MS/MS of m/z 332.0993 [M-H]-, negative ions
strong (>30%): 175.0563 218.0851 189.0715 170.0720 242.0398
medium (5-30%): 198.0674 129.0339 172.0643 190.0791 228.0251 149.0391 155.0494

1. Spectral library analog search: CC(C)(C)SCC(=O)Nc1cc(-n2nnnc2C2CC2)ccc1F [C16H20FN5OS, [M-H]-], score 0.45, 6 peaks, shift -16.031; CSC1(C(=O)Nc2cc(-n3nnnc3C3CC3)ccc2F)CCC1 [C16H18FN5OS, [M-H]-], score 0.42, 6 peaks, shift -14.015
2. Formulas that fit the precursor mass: C9H16ClN9O3 (+0.3 ppm), C15H16FN5OS (+1.9 ppm), C13H21FN3O2PS (-3.1 ppm), C10H25ClN3O3PS (+6.9 ppm); 65 CHNOPSFCl formulas within 10 ppm
3. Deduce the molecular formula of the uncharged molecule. C15H16FN5OS
4. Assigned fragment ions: 218.0851 C10H9FN5-, 170.0720 C10H8N3-
5. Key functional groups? amide, thioether, benzene ring, aryl fluoride
6. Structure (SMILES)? C=CCSCC(=O)Nc1cc(-n2nnnc2C2CC2)ccc1F
7. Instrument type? Bruker timsTOF Pro 2
8. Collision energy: 40 eV
9. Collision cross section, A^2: 176.5
